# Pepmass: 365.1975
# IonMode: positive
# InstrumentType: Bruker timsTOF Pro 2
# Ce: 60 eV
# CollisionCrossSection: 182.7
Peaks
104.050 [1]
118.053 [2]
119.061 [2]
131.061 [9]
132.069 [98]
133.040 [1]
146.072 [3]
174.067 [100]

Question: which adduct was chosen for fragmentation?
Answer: [M+H]+
Question: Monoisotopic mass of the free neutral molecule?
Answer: 364.1899
Question: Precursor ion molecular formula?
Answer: C21H25N4O2+
Question: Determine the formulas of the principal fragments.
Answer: 174.067 C9H8N3O+; 132.069 C8H8N2+; 131.061 C8H7N2+
Question: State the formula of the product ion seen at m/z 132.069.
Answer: C8H8N2+
Question: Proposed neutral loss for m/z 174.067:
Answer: C12H17NO
Question: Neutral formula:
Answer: C21H24N4O2
Question: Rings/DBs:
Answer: 12
Question: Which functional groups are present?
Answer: urea, benzene ring, pyridine, morpholine, imidazole
Question: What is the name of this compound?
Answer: N-({imidazo[1,2-a]pyridin-7-yl}methyl)-2-(2-phenylethyl)morpholine-4-carboxamide
Question: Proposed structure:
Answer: O=C(NCc1ccn2ccnc2c1)N1CCOC(CCc2ccccc2)C1
